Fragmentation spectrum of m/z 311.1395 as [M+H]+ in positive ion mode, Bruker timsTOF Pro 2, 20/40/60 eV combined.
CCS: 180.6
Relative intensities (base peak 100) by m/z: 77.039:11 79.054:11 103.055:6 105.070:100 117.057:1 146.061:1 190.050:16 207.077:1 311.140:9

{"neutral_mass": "310.1317", "precursor_ion": "C18H19N2O3+", "fragments": "190.050 C10H8NO3+; 105.070 C8H9+; 103.055 C8H7+; 79.054 C6H7+; 77.039 C6H5+", "diagnostic_ions": "77.039 = phenyl", "formula": "C18H18N2O3", "rdbe": "11", "groups": "amide; carbamate; benzene ring", "smiles": "Cc1ccc(CNC(=O)c2ccc(N3CCOC3=O)cc2)cc1"}
